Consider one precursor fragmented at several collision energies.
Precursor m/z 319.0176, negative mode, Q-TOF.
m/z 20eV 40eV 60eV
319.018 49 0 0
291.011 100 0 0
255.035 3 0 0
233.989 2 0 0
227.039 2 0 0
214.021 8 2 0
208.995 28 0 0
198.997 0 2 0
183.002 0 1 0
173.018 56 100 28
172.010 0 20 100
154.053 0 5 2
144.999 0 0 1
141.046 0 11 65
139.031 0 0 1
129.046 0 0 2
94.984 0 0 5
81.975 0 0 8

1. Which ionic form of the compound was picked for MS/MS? [M-H]-
2. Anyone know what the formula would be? C12H9ClN6OS
3. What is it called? N-[2-(5-chlorothiophen-2-yl)pyridin-3-yl]-2-(1H-1,2,3,4-tetrazol-1-yl)acetamide
4. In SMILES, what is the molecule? O=C(Cn1cnnn1)Nc1cccnc1-c1ccc(Cl)s1
